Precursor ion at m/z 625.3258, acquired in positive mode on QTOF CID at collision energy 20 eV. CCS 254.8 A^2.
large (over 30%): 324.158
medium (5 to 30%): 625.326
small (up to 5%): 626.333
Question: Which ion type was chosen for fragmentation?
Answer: [2M+Na]+
Question: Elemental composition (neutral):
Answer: C18H23NO3
